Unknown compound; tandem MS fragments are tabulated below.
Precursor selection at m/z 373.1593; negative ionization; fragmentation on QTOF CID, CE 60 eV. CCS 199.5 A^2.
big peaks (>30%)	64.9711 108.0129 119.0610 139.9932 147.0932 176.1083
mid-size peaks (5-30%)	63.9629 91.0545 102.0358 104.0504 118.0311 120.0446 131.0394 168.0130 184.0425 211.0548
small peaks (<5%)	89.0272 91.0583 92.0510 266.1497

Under [M-H]-, neutral M equals 373.1593 + 1.0073 = 374.1666 Da.
For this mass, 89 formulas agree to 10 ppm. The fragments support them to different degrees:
C20H26N2O3S +0.4 ppm, 100%
C17H27FN2O4S -2.6 ppm, 100%
C14H27N6O2PS +3.2 ppm, 100%
Fragment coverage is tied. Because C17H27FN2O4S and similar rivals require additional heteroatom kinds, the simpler C20H26N2O3S is chosen (+0.4 ppm; RDBE 9).
The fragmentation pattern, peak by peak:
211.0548 C9H11N2O2S-, loss of C11H14O
184.0425 C8H10NO2S-, loss of C12H15NO
176.1083 C11H14NO-, loss of C9H11NO2S
139.9932 C6H4O2S-, loss of C14H21N2O
108.0129 C2H6NO2S-, loss of C18H19NO
64.9711 HO2S-, loss of C20H24N2O
63.9629 O2S-, loss of C20H25N2O
Explained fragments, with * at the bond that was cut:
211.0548 *NCc1ccc(S(=O)(=O)NCC)cc1
184.0425 *c1ccc(S(=O)(=O)NCC)cc1
176.1083 *NC(=O)c1ccccc1CC(C)C
139.9932 *c1ccc(S(*)(=O)=O)cc1
The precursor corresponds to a C20H26N2O3S species with structure N(CC)S(=O)(=O)c1ccc(CNC(=O)c2ccccc2CC(C)C)cc1.
